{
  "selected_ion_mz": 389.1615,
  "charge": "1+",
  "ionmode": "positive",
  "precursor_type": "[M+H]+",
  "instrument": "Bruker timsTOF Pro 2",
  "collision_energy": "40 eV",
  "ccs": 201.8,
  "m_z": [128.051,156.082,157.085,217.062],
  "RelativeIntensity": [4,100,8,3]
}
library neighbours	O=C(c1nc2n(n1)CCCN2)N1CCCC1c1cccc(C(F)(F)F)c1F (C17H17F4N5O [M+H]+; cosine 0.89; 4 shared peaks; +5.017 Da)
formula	C22H20N4O3
smiles	CCn1c(=O)[nH]c2cc(C(=O)NCCc3ccc4ccccc4n3)ccc2c1=O
